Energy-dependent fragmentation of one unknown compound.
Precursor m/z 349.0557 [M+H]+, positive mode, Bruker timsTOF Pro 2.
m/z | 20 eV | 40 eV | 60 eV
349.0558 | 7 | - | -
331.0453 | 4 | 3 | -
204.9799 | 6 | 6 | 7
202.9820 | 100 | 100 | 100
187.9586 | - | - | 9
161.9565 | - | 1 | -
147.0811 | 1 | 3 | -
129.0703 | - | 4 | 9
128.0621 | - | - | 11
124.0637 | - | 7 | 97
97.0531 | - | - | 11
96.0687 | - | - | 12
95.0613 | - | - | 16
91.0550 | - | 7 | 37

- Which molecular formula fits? C16H17BrN2O2
- Top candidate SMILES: Cn1cc(Br)c(=O)c(NC(=O)CCCc2ccccc2)c1
